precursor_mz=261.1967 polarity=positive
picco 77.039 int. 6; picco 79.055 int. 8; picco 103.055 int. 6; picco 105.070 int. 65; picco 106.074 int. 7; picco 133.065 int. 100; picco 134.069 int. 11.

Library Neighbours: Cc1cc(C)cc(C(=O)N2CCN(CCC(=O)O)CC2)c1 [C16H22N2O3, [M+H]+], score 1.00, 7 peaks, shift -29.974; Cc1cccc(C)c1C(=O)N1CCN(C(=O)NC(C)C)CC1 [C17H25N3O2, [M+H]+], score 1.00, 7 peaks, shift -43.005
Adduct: [M+H]+
Formula: C16H24N2O
Diagnostic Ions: 77.039 = phenyl
Rdbe: 6
Smiles: Cc1ccc(C(=O)N2CCCC(CNC)C2)c(C)c1
Name: {[1-(2,4-dimethylbenzoyl)piperidin-3-yl]methyl}(methyl)amine
Instrument: Bruker timsTOF Pro 2
Collision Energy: 40 eV
Ccs: 163.4
